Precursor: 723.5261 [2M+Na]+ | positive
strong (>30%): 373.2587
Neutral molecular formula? C19H34N4O2
Sum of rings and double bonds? 5
Instrument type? Bruker timsTOF Pro 2
Collision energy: 60 eV
CCS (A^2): 271.5
